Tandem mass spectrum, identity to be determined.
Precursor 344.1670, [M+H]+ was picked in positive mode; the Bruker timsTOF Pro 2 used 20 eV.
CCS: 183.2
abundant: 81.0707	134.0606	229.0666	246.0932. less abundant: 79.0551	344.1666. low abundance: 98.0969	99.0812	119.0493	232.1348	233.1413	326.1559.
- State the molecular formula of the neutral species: C20H22FNO3
- Please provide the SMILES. O=C(NC(CCO)C1CC1)c1cccc(COc2cccc(F)c2)c1
